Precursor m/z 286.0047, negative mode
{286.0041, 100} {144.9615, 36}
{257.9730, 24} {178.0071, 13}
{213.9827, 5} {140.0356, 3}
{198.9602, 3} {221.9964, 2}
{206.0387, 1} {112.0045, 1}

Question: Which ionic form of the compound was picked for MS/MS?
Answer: [M-H]-
Question: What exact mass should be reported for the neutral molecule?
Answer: 287.0116
Question: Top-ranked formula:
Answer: C12H11Cl2NO3
Question: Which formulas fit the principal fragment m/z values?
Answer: 257.9730 C10H6Cl2NO3-; 178.0071 C9H5ClNO-; 144.9615 C6H3Cl2-
Question: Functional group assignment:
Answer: carboxylic acid, amide, benzene ring, aryl chloride
Question: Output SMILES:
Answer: O=C(NC1(C(=O)O)CCC1)c1cc(Cl)ccc1Cl
Question: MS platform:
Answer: Bruker timsTOF Pro 2
Question: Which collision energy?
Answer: stepped 20/40/60 eV
